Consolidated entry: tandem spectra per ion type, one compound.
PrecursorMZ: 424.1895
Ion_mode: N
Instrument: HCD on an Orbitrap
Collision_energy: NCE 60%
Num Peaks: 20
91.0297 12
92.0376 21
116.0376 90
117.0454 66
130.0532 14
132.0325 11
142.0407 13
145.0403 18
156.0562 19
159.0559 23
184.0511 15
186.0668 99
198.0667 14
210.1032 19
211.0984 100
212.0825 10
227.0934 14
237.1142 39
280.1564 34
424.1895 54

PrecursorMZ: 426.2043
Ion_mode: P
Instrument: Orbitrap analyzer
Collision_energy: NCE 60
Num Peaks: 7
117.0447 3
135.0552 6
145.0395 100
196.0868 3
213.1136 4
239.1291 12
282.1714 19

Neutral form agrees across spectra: 425.1968 from 424.1895 as [M-H]-, 425.1970 from 426.2043 as [M+H]+.
1. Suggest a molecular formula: C24H23N7O
2. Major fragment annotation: from the [M+H]+ precursor, 282.1714 C16H20N5+, 239.1291 C14H15N4+, 213.1136 C12H13N4+, 196.0868 C12H10N3+, 145.0395 C8H5N2O+
3. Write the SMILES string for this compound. c1cccc(-c2nc3c(c(N4CCN(C(=O)c5ccc6nc[nH]c6c5)CC4)n2)CCC3)n1
